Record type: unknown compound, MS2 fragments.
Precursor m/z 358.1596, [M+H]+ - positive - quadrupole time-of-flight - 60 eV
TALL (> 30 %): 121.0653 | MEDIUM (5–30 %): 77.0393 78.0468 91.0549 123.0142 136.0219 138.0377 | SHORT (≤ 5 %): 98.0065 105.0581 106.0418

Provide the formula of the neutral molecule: C19H23N3O2S
SMILES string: C1(N(Cc2ccc(OC)cc2)C(=O)NC(c2nccs2)C2CC2)CC1
